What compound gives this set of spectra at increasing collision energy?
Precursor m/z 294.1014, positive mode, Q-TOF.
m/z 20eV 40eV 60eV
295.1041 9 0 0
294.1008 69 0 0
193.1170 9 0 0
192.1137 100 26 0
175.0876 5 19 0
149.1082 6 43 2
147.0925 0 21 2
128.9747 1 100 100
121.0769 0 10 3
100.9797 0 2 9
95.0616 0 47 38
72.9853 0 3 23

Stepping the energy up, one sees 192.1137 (C10H14N3O+) lose its lead to 128.9747 (C5H2ClO2+).
By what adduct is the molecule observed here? [M+H]+. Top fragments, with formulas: 192.1137 C10H14N3O+, 149.1082 C9H13N2+, 147.0925 C9H11N2+, 128.9747 C5H2ClO2+, 95.0616 C5H7N2+, 72.9853 C3H2Cl+. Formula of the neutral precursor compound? C14H16ClN3O2. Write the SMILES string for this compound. Clc1ccc(C(=O)N2CCCC(c3cc(C)[nH]n3)C2)o1.
